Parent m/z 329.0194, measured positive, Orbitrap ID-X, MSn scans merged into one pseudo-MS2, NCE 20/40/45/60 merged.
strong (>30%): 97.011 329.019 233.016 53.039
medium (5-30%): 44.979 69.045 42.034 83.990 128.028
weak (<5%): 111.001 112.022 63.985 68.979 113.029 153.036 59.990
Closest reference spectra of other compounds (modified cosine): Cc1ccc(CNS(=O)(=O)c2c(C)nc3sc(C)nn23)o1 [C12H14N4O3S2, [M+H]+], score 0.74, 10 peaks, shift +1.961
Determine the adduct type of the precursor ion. [M+H]+
MolecularFormula: C11H12N4O2S3
Elemental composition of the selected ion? C11H13N4O2S3+
Which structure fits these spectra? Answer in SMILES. Cc1nn2c(S(=O)(=O)NCc3cccs3)c(C)nc2s1
Structure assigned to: 2,6-DIMETHYL-N-[(THIOPHEN-2-YL)METHYL]IMIDAZO[2,1-B][1,3,4]THIADIAZOLE-5-SULFONAMIDE
